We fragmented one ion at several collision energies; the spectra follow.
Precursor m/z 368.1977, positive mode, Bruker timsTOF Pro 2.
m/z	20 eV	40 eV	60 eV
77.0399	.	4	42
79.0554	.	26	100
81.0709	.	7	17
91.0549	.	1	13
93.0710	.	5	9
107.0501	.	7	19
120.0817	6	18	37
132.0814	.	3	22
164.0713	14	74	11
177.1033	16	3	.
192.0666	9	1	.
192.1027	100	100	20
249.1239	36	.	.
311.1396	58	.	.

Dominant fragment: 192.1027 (C11H14NO2+) at low energy, 79.0554 (C6H7+) at high energy.
- Anyone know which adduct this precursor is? [M+H]+
- For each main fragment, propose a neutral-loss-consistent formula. 311.1396 C18H19N2O3+, 249.1239 C13H17N2O3+, 192.1027 C11H14NO2+, 177.1033 C10H13N2O+, 164.0713 C9H10NO2+, 132.0814 C9H10N+, 120.0817 C8H10N+, 107.0501 C7H7O+
- Proposed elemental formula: C21H25N3O3
- Can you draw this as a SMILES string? O=C(NCC(=O)N1CCc2ccccc21)C1CC=CCC1C(=O)NC1CC1
